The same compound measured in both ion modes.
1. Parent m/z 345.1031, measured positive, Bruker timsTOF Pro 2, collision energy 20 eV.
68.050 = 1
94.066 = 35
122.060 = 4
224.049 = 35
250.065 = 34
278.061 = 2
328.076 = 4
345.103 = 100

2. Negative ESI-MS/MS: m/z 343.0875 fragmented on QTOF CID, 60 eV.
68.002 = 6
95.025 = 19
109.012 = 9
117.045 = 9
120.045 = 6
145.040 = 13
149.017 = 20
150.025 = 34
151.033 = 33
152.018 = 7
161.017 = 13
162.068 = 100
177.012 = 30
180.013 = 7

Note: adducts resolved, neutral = 344.0958 from 345.1031 as [M+H]+; 344.0948 from 343.0875 as [M-H]-.
1. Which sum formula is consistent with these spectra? C16H16N4O3S
2. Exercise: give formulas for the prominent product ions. from the [M-H]- precursor, 177.012 C8H5N2OS-, 161.017 C8H5N2S-, 151.033 C7H7N2S-, 149.017 C7H5N2S-, 117.045 C7H5N2-
3. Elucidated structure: Cc1oc(C(N)=O)cc1-c1csc(NC(=O)C(C)n2cccc2)n1
